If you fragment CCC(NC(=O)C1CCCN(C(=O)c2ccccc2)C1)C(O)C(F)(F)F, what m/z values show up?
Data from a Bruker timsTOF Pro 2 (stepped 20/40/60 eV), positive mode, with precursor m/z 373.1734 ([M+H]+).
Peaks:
ms2 <- data.frame(mz = c(77.039, 105.034, 188.108, 216.103, 251.137, 355.163, 373.174),
  I = c(33, 100, 8, 23, 5, 12, 63))
CCS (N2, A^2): 181.8
